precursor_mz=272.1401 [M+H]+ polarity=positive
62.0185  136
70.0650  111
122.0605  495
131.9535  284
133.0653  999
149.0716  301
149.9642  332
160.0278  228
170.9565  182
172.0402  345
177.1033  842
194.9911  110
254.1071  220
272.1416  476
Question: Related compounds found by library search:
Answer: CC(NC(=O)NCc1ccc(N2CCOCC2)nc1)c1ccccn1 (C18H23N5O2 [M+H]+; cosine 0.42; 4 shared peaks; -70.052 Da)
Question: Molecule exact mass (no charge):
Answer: 271.1321
Question: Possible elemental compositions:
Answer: C8H17N9S (+0.2 ppm), C12H18FN3O3 (-1.5 ppm), C7H19ClFN7O (+1.7 ppm), C15H17N3O2 (+2.8 ppm), C14H22ClNO2 (-4.0 ppm); 8 CHNOPSFCl formulas within 5 ppm
Question: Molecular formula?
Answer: C15H17N3O2
Question: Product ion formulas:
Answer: 254.1071 C15H14N2O2+, 172.0402 C10H6NO2+, 70.0650 C4H8N+
Question: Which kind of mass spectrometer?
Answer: Orbitrap ID-X
Question: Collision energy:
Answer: 30% (normalized)
